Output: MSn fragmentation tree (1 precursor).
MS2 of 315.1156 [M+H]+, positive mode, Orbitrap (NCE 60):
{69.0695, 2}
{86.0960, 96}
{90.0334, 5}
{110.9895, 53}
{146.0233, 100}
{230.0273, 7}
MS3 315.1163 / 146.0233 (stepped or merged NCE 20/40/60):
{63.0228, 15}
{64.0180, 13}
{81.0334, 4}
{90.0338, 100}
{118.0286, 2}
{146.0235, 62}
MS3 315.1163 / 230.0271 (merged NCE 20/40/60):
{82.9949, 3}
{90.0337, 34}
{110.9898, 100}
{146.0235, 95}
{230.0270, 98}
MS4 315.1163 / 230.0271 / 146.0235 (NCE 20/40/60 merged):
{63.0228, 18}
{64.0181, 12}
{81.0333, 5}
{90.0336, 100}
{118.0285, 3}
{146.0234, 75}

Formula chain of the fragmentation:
C17H19N2O2S+, minus C9H15NS gives C8H4NO2+
C17H19N2O2S+, minus C5H11N gives C12H8NO2S+, minus C4H4S gives C8H4NO2+
1. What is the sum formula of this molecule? C17H18N2O2S
2. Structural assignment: O=C(Nc1ccccc1C(=O)N1CCCCC1)c1cccs1
